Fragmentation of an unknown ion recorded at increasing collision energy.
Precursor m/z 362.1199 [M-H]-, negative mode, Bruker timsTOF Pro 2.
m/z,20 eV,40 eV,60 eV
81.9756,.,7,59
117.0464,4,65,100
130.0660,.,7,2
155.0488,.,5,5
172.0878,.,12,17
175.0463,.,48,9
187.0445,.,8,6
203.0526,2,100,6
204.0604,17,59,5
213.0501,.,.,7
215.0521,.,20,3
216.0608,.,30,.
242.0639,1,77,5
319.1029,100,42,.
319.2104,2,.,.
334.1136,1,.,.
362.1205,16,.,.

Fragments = 216.0608 C11H10N3S-, 204.0604 C10H10N3S-, 203.0526 C10H9N3S-, 172.0878 C10H10N3-
Formula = C18H17N7S
Smiles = CCc1ccc(-c2nc(SCc3nnnn3-c3ccccc3)n[nH]2)cc1
